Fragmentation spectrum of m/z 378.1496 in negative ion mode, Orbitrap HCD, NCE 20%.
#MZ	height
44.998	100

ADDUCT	[M+HCOO]-
CANDIDATE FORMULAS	C15H17F2N7 (+0.1 ppm), C17H23N3O2S (+0.9 ppm), C14H27ClF3NS (+2.7 ppm), C16H28ClNO2S (-4.6 ppm), C11H26Cl2FN5O (+4.7 ppm); 24 CHNOPSFCl formulas within 5 ppm
FORMULA	C17H23N3O2S
PRECURSOR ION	C18H24N3O4S-
RDBE	8
SMILES	CC(C)(C)c1nc2ccccc2n1C1CN(S(=O)(=O)C2CC2)C1
NAME	2-tert-butyl-1-[1-(cyclopropanesulfonyl)azetidin-3-yl]-1H-1,3-benzodiazole
